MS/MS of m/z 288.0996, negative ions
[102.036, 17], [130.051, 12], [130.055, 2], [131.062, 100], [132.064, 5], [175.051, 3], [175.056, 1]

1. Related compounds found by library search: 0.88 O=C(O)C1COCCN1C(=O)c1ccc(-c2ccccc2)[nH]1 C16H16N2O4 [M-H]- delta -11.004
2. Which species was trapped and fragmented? [M-H]-
3. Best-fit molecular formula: C14H15N3O4
4. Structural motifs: carboxylic acid; amide; benzene ring; morpholine; pyrazole
5. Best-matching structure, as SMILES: c1ccc2cnn(CC(=O)N3CCOCC3C(=O)O)c2c1
6. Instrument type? Bruker timsTOF Pro 2
7. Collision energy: 40 eV
8. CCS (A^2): 167.0
